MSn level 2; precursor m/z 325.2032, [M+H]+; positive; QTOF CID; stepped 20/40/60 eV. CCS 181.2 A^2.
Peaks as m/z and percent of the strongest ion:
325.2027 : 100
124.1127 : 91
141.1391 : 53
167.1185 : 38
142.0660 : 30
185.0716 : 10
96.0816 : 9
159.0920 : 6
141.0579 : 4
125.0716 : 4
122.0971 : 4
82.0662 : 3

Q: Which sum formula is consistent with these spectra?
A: C19H24N4O
Q: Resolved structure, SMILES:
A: C=CCN1CCC(NC(=O)NCc2ccc3ncccc3c2)CC1
